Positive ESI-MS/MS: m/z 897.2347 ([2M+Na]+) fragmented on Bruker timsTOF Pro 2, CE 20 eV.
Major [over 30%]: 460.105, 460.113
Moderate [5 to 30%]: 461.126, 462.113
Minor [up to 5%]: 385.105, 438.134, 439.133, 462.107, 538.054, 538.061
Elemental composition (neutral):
C17H22F3N3O5S
Precursor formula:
C34H44F6N6NaO10S2+
